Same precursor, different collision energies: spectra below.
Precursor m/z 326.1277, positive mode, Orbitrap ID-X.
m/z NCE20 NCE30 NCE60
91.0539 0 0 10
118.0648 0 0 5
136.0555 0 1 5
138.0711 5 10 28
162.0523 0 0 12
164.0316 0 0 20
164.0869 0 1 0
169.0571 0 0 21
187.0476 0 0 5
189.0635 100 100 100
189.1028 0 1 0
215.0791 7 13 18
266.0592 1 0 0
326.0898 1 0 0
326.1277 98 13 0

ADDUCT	[M+H]+
FRAGMENTS	215.0791 C10H10F3N2+, 189.0635 C8H8F3N2+, 169.0571 C8H7F2N2+, 138.0711 C8H9FN+
FORMULA	C16H15F4N3
SMILES	Fc1ccccc1N1CCN(c2cc(C(F)(F)F)ccn2)CC1
